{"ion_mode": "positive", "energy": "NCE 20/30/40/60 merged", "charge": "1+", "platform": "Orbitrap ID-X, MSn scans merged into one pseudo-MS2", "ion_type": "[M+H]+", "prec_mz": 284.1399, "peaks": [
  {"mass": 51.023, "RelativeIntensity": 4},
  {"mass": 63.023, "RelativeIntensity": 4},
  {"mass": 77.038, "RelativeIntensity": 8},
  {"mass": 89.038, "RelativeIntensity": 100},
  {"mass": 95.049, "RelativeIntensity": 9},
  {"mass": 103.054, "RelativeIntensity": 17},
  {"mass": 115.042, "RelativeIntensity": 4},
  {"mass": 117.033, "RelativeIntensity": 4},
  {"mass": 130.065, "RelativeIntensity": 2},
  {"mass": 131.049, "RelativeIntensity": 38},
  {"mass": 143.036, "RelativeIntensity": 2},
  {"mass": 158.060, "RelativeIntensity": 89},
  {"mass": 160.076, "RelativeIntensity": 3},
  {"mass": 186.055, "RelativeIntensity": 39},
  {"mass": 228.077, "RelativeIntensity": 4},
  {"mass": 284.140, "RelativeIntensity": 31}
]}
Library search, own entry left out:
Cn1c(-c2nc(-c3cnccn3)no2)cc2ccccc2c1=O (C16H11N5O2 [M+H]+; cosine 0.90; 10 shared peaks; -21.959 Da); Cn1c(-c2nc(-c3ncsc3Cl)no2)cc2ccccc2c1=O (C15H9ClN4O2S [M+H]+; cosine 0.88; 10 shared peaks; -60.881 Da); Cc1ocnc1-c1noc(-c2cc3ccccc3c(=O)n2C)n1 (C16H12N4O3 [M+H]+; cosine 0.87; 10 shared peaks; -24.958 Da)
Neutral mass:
283.1321
Provide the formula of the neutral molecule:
C16H17N3O2
What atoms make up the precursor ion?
C16H18N3O2+
Identify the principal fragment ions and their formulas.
228.077 C12H10N3O2+; 160.076 C10H10NO+; 158.060 C10H8NO+; 115.042 C8H5N+; 77.038 C6H5+
Which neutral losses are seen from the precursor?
C4H8 (butene) to 228.077
What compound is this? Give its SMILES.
CC(C)Cc1noc(-c2cc3ccccc3c(=O)n2C)n1
